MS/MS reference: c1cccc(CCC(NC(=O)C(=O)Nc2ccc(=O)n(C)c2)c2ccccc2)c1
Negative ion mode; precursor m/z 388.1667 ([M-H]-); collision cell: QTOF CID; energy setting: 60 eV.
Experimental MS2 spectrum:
108.0323 = 100 [C5H4N2O-], 123.0565 = 8 [C6H7N2O-], 134.0136 = 6 [C6H2N2O2-]
